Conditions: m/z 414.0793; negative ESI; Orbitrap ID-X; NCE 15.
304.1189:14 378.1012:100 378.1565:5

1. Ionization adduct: [M+Cl]-
2. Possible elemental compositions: C17H19FN3O4P (+0.5 ppm), C11H18F5N5O2S (-0.6 ppm), C19H17N5O2S (-1.0 ppm); 59 CHNOPSFCl formulas within 5 ppm
3. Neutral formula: C19H17N5O2S
4. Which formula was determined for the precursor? C19H17ClN5O2S-
5. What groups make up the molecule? amide, nitrile, thioether, benzene ring, pyridine
6. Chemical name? BAY 60-6583
7. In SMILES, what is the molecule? N#Cc1c(N)nc(SCC(N)=O)c(C#N)c1-c1ccc(OCC2CC2)cc1
